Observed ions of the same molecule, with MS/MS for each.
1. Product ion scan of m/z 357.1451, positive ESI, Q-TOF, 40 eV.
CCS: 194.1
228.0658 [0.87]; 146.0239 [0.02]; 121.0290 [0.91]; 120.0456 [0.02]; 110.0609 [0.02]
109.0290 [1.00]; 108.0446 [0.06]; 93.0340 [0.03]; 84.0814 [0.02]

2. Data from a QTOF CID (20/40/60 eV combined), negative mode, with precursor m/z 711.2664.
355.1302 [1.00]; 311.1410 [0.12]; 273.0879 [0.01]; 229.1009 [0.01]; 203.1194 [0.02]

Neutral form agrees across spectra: 356.1378 from 357.1451 as [M+H]+; 356.1368 from 711.2664 as [2M-H]-.
- State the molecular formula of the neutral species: C19H20N2O5
- Assign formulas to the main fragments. from the [2M-H]- precursor, 355.1302 C19H19N2O5-; 311.1410 C18H19N2O3-
- Name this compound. 1-[4-(5-methylfuran-2-amido)benzoyl]piperidine-4-carboxylic acid
- Structure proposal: O=C(Nc1ccc(C(=O)N2CCC(C(=O)O)CC2)cc1)c1ccc(C)o1
